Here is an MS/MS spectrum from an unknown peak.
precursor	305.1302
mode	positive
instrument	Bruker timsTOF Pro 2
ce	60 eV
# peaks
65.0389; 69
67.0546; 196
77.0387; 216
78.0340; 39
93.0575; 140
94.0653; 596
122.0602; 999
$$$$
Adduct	[M+H]+
Formula	C16H17FN2O3
Name	methyl 2-[(3,5-dimethyl-1H-pyrrol-2-yl)formamido]-2-(2-fluorophenyl)acetate
Smiles	COC(=O)C(NC(=O)c1[nH]c(C)cc1C)c1ccccc1F
